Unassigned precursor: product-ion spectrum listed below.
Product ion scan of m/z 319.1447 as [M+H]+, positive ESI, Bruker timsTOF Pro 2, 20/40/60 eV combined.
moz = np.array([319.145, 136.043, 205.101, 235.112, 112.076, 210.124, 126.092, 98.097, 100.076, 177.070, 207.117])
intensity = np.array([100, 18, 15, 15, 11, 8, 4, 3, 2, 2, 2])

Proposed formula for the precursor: C12H23N4O4S+. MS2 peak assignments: 235.112 C9H19N2O3S+; 205.101 C8H17N2O2S+; 136.043 C4H10NO2S+. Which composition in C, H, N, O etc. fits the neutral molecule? C12H22N4O4S. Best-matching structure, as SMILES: CCS(=O)(=O)NCCN1CC(C)OC(c2nc(C)no2)C1.
